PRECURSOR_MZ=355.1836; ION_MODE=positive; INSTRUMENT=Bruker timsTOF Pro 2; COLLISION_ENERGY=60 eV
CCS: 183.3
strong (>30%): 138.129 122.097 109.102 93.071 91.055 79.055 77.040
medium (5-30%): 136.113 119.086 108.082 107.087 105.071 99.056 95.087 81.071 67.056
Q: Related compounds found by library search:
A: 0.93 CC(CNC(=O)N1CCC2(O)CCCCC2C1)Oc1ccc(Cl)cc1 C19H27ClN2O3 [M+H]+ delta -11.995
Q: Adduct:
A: [M+H]+
Q: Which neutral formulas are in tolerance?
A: C21H26N2OS (-0.7 ppm), C18H24F2N2O3 (+2.3 ppm), C17H29ClF2O3 (-2.8 ppm), C8H22F4N8O3 (+3.5 ppm); 51 CHNOPSFCl formulas within 10 ppm
Q: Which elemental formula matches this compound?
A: C18H24F2N2O3
Q: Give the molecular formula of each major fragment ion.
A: 138.129 C9H16N+, 109.102 C8H13+, 81.071 C6H9+
Q: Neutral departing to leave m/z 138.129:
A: C9H9F2NO3
Q: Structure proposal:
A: O=C(NCCOc1ccc(F)cc1F)N1CCC2(O)CCCCC2C1
